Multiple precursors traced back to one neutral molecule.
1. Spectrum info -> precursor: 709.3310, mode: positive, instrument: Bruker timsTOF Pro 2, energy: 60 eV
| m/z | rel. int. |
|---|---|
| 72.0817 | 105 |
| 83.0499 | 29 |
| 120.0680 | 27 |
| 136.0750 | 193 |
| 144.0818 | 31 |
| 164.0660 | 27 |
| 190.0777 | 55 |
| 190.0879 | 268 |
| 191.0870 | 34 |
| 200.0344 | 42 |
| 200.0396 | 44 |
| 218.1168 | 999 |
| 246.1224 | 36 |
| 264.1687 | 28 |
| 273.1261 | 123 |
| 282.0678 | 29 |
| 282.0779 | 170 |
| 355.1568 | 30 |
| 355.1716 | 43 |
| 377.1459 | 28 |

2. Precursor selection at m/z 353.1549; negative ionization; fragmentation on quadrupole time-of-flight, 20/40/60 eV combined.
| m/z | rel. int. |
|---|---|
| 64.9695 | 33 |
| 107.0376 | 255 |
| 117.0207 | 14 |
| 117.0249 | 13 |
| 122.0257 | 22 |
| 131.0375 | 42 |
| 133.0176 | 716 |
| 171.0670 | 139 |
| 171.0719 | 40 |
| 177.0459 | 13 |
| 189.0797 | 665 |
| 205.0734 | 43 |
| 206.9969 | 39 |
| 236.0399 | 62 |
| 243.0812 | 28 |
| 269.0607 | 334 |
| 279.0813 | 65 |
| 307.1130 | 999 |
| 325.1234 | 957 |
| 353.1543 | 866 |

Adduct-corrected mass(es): 354.1619 from 709.3310 as [2M+H]+; 354.1622 from 353.1549 as [M-H]-.
Formula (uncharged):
C17H26N2O4S
What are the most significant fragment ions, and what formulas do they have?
from the [2M+H]+ precursor, 282.0779 C13H16NO4S+, 273.1261 C12H21N2O3S+, 218.1168 C13H16NO2+, 190.0879 C11H12NO2+, 136.0750 C8H10NO+
Deduced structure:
CCOc1ccc(S(=O)(=O)N(CC)CC)cc1NC(=O)C1CCC1
Any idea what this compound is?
N-[5-(diethylsulfamoyl)-2-ethoxyphenyl]cyclobutanecarboxamide
